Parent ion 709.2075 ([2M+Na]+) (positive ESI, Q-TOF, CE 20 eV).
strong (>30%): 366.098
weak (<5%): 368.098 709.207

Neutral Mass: 343.1090
Formula: C15H21NO6S
